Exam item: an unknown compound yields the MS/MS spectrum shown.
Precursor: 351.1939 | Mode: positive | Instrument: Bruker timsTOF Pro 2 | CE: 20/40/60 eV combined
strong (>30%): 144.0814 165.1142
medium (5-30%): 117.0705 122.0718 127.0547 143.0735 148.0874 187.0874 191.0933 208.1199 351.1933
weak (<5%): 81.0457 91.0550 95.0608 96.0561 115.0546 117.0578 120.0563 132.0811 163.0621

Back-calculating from [M+H]+, 351.1939 - 1.0073 yields a neutral mass of 350.1866 Da.
With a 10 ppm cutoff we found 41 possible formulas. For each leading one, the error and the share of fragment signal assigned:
C16H23FN6O2 -0.1 ppm, 99%
C19H22N6O +3.2 ppm, 99%
C16H26N6OS -6.4 ppm, 99%
Fragment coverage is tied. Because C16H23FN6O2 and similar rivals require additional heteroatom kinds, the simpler C19H22N6O is chosen (+3.2 ppm; RDBE 12).
Fragment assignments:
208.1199 C9H14N5O+, loss of C10H9N
187.0874 C11H11N2O+, loss of C8H12N4
165.1142 C8H13N4+, loss of C11H10N2O
144.0814 C10H10N+, loss of C9H13N5O
122.0718 C6H8N3+, loss of C13H15N3O
Each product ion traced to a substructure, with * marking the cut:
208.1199 *NC(=O)N1CCN(c2cccnn2)CC1
187.0874 *C(=O)NCCc1cc2ccccc2[nH]1
165.1142 *N1CCN(c2cccnn2)CC1
144.0814 *CCc1cc2ccccc2[nH]1
The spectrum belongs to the C19H22N6O compound O=C(NCCc1cc2ccccc2[nH]1)N1CCN(c2cccnn2)CC1.
